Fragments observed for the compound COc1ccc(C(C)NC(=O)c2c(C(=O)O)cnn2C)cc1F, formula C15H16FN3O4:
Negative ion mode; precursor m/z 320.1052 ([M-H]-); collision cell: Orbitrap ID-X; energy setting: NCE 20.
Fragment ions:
81.045;0.21 C4H5N2- | 125.035;0.05 C5H5N2O2- | 166.067;0.08 C9H9FNO- | 194.062;0.15 C10H9FNO2- | 276.115;1.00 C14H15FN3O2- | 320.105;0.57 C15H15FN3O4-
